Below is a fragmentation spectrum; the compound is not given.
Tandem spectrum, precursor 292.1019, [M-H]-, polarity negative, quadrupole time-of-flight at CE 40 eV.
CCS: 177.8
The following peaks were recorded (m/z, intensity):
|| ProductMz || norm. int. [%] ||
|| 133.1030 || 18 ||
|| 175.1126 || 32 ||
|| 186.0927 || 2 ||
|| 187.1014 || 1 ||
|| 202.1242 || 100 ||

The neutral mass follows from [M-H]- as 292.1019 + 1.0073 = 293.1092 Da.
Against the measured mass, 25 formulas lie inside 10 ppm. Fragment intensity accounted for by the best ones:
C15H19NO3S +2.1 ppm, 100%
C11H18F2N3O2P -4.4 ppm, 100%
C13H16FN5S -6.4 ppm, 100%
Both C15H19NO3S and C13H16FN5S annotate the same product ions, yet the formula is C15H19NO3S (+2.1 ppm, RDBE 7).
So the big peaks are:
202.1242 C13H16NO-, loss of C2H2O2S
175.1126 C12H15O-, loss of C3H3NO2S
133.1030 C10H13-, loss of C5H5NO3S
Annotation: CC(C)(C)c1ccc(C(=O)N2CSCC2C(=O)O)cc1, C15H19NO3S
